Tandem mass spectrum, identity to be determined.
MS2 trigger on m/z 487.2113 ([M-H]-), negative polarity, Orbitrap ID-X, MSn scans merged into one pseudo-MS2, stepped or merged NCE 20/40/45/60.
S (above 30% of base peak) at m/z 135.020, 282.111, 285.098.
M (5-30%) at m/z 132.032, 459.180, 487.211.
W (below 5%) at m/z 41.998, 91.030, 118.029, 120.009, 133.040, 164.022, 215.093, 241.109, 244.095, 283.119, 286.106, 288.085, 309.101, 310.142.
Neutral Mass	488.2206
Precursor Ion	C23H31N6O4S-
Fragments	459.180 C21H27N6O4S-
Neutral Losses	C2H4 (ethylene) to 459.180
Diagnostic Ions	41.998 = cyanate
Formula	C23H32N6O4S
Rdbe	11
Class	Benzene and substituted derivatives / Benzenesulfonamides
Groups	tertiary amine, sulfonamide, benzene ring, piperazine, imidazole
Smiles	CCCc1nc(C)c2c(=O)nc(-c3cc(S(=O)(=O)N4CCN(CC)CC4)ccc3OCC)[nH]n12
